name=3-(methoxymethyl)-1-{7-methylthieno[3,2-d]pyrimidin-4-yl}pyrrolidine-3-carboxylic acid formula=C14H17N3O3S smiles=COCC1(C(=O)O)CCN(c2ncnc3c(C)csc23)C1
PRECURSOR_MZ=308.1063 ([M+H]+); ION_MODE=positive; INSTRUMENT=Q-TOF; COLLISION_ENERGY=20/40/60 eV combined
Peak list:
strong (>30%): 178.0440 232.0908 308.1072
medium (5-30%): 151.0327
weak (<5%): 124.0218 149.0171 150.0246 166.0435 204.0601 216.0604 218.0754 234.0886 262.0649
CCS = 167.6
